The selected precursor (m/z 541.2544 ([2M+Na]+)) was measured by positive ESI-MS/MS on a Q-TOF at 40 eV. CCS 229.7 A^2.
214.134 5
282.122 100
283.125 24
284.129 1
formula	C14H17N3O2
precursor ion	C28H34N6NaO4+
groups	amide; benzene ring
smiles	Cc1cc(C)cc(C(=O)N(C)CCc2ncon2)c1
